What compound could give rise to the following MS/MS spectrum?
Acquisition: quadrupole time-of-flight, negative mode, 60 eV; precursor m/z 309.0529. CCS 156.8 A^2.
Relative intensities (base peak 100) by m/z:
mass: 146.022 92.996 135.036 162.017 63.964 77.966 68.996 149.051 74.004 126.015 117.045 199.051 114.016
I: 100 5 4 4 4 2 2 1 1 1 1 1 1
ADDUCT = [M-H]-
FORMULA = C11H13F3N2O3S
SMILES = CC1(NS(=O)(=O)c2cccnc2C(F)(F)F)CCOC1
